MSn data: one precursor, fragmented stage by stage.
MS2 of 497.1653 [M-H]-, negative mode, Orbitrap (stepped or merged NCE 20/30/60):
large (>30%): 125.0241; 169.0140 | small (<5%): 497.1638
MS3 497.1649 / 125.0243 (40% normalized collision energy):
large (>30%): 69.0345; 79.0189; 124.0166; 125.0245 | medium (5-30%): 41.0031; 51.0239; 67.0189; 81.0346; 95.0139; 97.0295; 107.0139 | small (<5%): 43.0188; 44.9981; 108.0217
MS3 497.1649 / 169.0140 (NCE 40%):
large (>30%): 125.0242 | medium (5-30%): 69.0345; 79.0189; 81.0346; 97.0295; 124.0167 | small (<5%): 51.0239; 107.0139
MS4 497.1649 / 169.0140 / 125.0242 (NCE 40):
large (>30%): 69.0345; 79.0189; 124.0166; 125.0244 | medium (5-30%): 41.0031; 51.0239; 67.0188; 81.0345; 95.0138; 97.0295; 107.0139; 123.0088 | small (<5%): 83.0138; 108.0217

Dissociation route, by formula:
C23H29O12-, minus C17H24O9 gives C6H5O3-
C23H29O12-, minus C16H24O7 gives C7H5O5-, minus CO2 gives C6H5O3-
formula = C23H30O12
np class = Shikimates and Phenylpropanoids / Phenolic acids (C6-C1)
smiles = CC(C)(O)C1CC=C(C(=O)OCC2OC(Oc3c(O)cc(C(=O)O)cc3O)C(O)C(O)C2O)CC1
main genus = Eucalyptus
